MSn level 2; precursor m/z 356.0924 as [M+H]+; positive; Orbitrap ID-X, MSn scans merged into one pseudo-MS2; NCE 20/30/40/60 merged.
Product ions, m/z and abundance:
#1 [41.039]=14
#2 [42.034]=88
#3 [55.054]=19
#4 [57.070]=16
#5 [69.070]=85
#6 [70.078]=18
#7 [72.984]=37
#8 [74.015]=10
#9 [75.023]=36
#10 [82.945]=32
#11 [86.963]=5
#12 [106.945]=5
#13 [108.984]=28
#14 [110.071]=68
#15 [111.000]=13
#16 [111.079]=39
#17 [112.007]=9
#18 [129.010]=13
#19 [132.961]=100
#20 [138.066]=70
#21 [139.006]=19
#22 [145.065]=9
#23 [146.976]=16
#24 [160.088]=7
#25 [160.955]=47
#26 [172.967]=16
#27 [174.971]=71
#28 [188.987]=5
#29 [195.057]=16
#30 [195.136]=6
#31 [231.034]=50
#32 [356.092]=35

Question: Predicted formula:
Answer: C16H19Cl2N3O2
Question: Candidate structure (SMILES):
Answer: Cc1nc(C)n(C(Oc2ccc(Cl)cc2Cl)C(=O)C(C)(C)C)n1
Question: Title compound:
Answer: 1-(2,4-dichlorophenoxy)-1-(3,5-dimethyl-1H-1,2,4-triazol-1-yl)-3,3-dimethyl-2-butanone
